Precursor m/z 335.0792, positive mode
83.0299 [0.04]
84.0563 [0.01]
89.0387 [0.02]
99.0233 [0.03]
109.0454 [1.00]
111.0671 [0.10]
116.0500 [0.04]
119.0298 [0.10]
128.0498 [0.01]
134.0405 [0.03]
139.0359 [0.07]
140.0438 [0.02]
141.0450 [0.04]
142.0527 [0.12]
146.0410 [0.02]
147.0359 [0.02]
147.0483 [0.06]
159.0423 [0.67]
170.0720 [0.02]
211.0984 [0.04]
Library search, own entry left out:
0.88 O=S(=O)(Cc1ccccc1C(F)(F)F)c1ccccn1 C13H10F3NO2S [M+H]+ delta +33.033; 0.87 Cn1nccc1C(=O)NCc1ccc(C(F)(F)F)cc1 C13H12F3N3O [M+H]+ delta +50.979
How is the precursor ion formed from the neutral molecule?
[M+H]+
What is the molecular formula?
C12H13F3N4O2S
Which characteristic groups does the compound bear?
sulfonamide; benzene ring; trifluoromethyl
Putative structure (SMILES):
Cc1nc(NS(=O)(=O)Cc2ccccc2C(F)(F)F)n(C)n1
Identify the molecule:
N-(1,3-dimethyl-1H-1,2,4-triazol-5-yl)-1-[2-(trifluoromethyl)phenyl]methanesulfonamide
MS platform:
Bruker timsTOF Pro 2
CE:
60 eV
Collision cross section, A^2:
161.0
